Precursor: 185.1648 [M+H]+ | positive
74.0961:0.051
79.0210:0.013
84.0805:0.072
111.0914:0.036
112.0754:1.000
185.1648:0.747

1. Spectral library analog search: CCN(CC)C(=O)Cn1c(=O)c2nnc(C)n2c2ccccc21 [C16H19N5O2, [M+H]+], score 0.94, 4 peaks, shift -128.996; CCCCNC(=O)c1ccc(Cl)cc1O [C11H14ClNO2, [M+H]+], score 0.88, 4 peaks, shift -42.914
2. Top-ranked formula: C10H20N2O
3. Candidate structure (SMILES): CCC(C)NC(=O)C1CCNCC1
4. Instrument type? Orbitrap ID-X
5. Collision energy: NCE 20
